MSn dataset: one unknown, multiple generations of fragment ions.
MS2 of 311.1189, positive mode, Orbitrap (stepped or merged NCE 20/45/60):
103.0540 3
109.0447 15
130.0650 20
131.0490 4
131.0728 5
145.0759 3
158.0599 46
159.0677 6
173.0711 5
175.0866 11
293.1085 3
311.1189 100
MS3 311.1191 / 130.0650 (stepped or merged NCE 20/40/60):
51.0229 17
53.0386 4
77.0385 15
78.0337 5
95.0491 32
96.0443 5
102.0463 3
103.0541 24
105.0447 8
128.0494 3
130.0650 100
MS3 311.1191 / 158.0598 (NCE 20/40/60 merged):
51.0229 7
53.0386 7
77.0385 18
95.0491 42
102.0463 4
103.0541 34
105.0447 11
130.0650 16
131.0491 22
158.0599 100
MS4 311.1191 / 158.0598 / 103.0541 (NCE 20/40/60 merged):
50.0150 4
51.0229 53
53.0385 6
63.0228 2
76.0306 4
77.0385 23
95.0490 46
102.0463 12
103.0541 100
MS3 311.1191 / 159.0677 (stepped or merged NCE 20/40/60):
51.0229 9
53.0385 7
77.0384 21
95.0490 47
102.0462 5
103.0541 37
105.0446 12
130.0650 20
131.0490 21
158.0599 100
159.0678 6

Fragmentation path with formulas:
C18H16FN2O2+, minus C9H8FNO2 gives C9H8N+
C18H16FN2O2+, minus C8H8FNO gives C10H8NO+, minus C2HNO gives C8H7+
C18H16FN2O2+, minus C8H7FNO gives C10H9NO+
Q: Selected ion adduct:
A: [M+H]+
Q: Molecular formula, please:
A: C18H15FN2O2
Q: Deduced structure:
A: O=C(Cc1ccc(F)cc1)NCc1ccc(-c2ccoc2)nc1
